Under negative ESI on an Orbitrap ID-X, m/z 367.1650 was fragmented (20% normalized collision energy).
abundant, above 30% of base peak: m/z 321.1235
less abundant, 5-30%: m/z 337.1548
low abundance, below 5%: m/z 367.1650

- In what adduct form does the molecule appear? [M-H]-
- Formula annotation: C21H24N2O4
- Major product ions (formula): 337.1548 C20H21N2O3-, 321.1235 C19H17N2O3-
